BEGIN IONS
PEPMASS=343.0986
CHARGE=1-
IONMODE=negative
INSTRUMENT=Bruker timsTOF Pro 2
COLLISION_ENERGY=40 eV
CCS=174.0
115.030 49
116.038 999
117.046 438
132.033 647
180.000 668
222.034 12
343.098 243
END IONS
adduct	[M-H]-
formula	C15H16N6O2S
groups	sulfonamide; pyridine
smiles	O=S(=O)(c1c[nH]c2ncccc12)N1CCn2c(nnc2C2CC2)C1
